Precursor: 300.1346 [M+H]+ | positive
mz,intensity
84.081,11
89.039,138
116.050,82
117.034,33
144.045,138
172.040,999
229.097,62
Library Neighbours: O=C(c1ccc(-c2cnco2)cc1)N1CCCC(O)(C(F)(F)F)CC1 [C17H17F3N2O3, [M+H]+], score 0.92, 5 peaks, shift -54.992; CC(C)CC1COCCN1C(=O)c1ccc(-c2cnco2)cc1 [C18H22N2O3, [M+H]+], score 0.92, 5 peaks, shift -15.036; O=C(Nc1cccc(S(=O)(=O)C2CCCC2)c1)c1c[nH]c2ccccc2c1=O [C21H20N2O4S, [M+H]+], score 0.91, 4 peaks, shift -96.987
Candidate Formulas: C16H17N3O3 (+1.1 ppm), C11H20F3N3OS (-2.0 ppm), C10H23Cl2N5O (-2.1 ppm); 31 CHNOPSFCl formulas within 10 ppm
Formula: C16H17N3O3
Fragments: 229.097 C13H13N2O2+, 172.040 C10H6NO2+, 144.045 C9H6NO+, 117.034 C8H5O+, 116.050 C8H6N+, 89.039 C7H5+
Smiles: CC1C(=O)NCCCN1C(=O)c1ccc(-c2cnco2)cc1
Instrument: Bruker timsTOF Pro 2
Collision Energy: 40 eV
Ccs: 170.8
